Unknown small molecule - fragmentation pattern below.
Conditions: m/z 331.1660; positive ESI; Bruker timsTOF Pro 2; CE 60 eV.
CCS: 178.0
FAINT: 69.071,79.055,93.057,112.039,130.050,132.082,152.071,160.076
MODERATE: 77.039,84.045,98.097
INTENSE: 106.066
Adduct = [M+H]+
Formula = C18H22N2O4
Smiles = O=C(O)CN(C(=O)C1CC(=O)N(C2CCCC2)C1)c1ccccc1
